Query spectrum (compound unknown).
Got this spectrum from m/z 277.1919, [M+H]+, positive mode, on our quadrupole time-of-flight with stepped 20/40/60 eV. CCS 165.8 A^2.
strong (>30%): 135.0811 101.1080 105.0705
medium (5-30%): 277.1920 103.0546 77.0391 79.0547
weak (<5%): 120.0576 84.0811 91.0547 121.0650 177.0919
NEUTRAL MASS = 276.1838
PRECURSOR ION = C16H25N2O2+
FRAGMENTS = 135.0811 C9H11O+; 105.0705 C8H9+; 103.0546 C8H7+; 101.1080 C5H13N2+; 77.0391 C6H5+
DIAGNOSTIC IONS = 91.0547 = benzyl/tropylium; 77.0391 = phenyl
FORMULA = C16H24N2O2
RDBE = 6
GROUPS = amide, methoxy, secondary amine, benzene ring, piperazine
SMILES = c1(OC)ccccc1C(C)CC(=O)N1CCNCC1C
